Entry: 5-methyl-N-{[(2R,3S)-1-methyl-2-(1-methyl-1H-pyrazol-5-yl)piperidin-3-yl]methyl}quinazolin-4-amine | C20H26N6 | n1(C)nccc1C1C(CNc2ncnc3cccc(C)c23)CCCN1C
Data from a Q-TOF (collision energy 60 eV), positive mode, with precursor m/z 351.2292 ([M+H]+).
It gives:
95.061 121 C5H7N2+
96.081 35 C6H10N+
110.097 164 C7H12N+
116.050 53 C8H6N+
128.050 135 C9H6N+
143.061 151 C9H7N2+
145.077 181 C9H9N2+
149.108 45 C9H13N2+
155.061 161 C10H7N2+
157.064 342 C9H7N3+
170.072 238 C10H8N3+
172.088 999 C10H10N3+
